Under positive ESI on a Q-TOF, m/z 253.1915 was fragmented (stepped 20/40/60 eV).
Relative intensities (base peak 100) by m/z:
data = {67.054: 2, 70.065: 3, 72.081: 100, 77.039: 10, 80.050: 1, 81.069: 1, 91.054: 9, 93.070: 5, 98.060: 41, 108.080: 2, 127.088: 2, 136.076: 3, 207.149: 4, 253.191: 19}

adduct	[M+H]+
formula	C14H24N2O2
smiles	CCOC1CC(NC(=O)N(C)C2CC2)C12CCC2
name	3-cyclopropyl-1-{3-ethoxyspiro[3.3]heptan-1-yl}-3-methylurea
